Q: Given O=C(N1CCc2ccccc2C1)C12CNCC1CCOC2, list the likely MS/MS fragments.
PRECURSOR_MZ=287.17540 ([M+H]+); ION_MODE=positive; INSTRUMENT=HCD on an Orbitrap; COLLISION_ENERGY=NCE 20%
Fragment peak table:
82.06505 2 C5H8N+
126.09120 16 C7H12NO+
134.09637 11 C9H12N+
146.09637 5 C10H12N+
154.08614 38 C8H12NO2+
287.17548 100 C17H23N2O2+
